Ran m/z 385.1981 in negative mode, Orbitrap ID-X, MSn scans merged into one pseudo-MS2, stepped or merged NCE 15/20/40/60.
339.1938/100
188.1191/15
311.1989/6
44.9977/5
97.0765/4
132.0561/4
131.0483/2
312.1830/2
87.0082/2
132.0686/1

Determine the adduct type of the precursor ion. [M+HCOO]-. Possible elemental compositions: C15H30F2N2O2S (+0.9 ppm), C20H33ClS (+2.2 ppm), C18H32N2S2 (-2.3 ppm), C18H24N6O (-3.7 ppm), C20H27F3O (-4.4 ppm); 18 CHNOPSFCl formulas within 5 ppm. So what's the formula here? C18H24N6O. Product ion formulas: 339.1938 C18H23N6O-; 311.1989 C17H23N6-; 188.1191 C11H14N3-; 132.0561 C7H6N3-; 97.0765 C5H9N2-. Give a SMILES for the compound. CCC(C)n1ncc2c(C(=O)Nc3c(C)nn(C)c3C)cc(C)nc21.
